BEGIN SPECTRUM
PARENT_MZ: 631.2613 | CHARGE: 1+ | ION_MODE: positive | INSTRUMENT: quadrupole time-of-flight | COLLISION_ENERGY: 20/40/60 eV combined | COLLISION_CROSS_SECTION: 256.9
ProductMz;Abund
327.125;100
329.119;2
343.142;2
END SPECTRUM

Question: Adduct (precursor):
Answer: [2M+Na]+
Question: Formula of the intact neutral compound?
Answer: C15H20N4OS
Question: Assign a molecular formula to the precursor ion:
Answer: C30H40N8NaO2S2+
Question: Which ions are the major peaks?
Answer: 327.125 C15H20N4NaOS+
